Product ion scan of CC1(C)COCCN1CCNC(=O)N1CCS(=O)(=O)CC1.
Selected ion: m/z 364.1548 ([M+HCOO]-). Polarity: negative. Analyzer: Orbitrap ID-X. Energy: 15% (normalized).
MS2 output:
318.1493; 100
44.9978; 65
364.1550; 17
134.0279; 9
